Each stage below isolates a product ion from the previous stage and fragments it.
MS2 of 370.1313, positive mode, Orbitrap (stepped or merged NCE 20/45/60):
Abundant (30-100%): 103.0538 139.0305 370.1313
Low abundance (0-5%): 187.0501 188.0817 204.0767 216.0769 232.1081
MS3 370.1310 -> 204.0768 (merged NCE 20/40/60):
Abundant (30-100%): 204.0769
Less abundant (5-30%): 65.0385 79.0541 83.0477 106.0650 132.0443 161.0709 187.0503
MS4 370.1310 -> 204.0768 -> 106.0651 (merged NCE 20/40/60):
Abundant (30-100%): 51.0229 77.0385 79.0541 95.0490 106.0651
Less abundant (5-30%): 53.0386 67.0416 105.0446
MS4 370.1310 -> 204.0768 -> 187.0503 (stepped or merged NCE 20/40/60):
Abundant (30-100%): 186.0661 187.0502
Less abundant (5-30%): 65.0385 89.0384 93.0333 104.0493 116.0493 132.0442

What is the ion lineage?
C20H21ClN3O2+ -(C10H11Cl)-> C10H10N3O2+ -(H3N)-> C10H7N2O2+
1. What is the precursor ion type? [M+H]+
2. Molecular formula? C20H20ClN3O2
3. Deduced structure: CCOc1ccccc1-n1ccnc(NCCc2ccc(Cl)cc2)c1=O
